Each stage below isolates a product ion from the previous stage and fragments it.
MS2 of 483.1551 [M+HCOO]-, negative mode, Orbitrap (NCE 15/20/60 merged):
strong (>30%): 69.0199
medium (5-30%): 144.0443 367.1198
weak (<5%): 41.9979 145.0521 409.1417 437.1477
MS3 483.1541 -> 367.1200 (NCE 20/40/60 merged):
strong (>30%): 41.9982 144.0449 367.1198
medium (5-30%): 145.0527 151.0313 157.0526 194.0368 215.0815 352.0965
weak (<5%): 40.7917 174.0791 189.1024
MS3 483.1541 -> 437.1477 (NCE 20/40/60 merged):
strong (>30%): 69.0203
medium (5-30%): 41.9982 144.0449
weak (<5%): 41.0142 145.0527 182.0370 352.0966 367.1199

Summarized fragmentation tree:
C23H24ClN6O4- -(CH2O2)-> C22H22ClN6O2-
Formula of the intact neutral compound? C22H23ClN6O2. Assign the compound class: Indoles and derivatives / Indoles. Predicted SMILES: COc1ccc2[nH]cc(CCNC(=O)CC(Cn3cnnn3)c3ccc(Cl)cc3)c2c1.
